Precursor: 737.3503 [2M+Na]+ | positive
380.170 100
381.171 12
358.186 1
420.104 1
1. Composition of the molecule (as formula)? C18H23N5O3
2. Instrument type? Bruker timsTOF Pro 2
3. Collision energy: 20 eV
4. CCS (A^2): 260.9
